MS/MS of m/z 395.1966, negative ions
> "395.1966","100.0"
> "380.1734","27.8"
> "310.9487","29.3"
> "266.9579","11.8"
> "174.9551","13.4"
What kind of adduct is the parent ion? [M-H]-
Neutral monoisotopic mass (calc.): 396.2049
Which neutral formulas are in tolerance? C23H31ClF2O (+1.8 ppm), C23H28N2O4 (-2.6 ppm), C20H38Cl2OS (+4.6 ppm), C26H30ClF (+4.7 ppm); 38 CHNOPSFCl formulas within 5 ppm
Deduce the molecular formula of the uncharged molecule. C23H28N2O4
Precursor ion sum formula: C23H27N2O4-
Annotated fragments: 380.1734 C22H24N2O4-
What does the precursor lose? CH3 (a methyl radical) to 380.1734
Substructure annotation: amide; lactam; methoxy; benzene ring
Give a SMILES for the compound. CCCCOc1ccc(C(=O)Nc2ccc(OC)c(N3CCCCC3=O)c2)cc1
Instrument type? Orbitrap ID-X
Energy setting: 20% (normalized)
